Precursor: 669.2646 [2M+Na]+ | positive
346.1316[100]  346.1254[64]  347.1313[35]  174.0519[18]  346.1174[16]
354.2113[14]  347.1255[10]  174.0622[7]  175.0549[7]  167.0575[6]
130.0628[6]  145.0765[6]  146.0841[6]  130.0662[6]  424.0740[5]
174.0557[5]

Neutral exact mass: 323.1382. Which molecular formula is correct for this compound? C17H17N5O2. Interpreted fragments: 130.0628 C7H9NNa+. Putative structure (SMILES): CCc1cnccc1C(=O)Nc1ccc(-n2cc(CO)nn2)cc1. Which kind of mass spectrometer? Bruker timsTOF Pro 2. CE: stepped 20/40/60 eV. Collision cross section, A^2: 262.5.
